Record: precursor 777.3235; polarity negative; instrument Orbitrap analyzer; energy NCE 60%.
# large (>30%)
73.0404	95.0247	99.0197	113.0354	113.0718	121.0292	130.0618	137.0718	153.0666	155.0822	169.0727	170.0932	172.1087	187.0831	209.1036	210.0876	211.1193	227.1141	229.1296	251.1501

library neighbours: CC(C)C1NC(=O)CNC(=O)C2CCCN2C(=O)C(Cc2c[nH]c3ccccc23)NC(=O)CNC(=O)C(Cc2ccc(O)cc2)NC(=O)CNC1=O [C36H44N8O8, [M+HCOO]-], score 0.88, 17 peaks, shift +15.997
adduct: [M+HCOO]-
neutral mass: 732.3231
formula: C36H44N8O9
np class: Amino acids and Peptides; Oligopeptides; Cyclic peptides
smiles: N1CC(=O)NC(C(O)c2ccc(O)cc2)C(=O)NCC(=O)NC(Cc2c[nH]c3ccccc23)C(=O)N2CCCC2C(=O)NCC(=O)NC(C(C)C)C1=O
